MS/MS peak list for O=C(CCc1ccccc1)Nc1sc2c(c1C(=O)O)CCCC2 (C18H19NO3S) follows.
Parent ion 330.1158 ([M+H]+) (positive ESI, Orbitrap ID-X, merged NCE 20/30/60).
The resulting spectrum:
x=91.0541 | RelativeIntensity=10 | label=C7H7+
x=103.0541 | RelativeIntensity=3 | label=C8H7+
x=105.0697 | RelativeIntensity=21 | label=C8H9+
x=118.0650 | RelativeIntensity=7 | label=C8H8N+
x=119.0728 | RelativeIntensity=5 | label=C8H9N+
x=125.0418 | RelativeIntensity=10 | label=C7H9S+
x=135.0262 | RelativeIntensity=6 | label=C8H7S+
x=152.0527 | RelativeIntensity=9 | label=C8H10NS+
x=153.0367 | RelativeIntensity=6 | label=C8H9OS+
x=154.0683 | RelativeIntensity=8 | label=C8H12NS+
x=163.0211 | RelativeIntensity=6 | label=C9H7OS+
x=180.0477 | RelativeIntensity=100 | label=C9H10NOS+
x=198.0582 | RelativeIntensity=40 | label=C9H12NO2S+
x=312.1053 | RelativeIntensity=11 | label=C18H18NO2S+
x=330.1156 | RelativeIntensity=4 | label=C18H20NO3S+
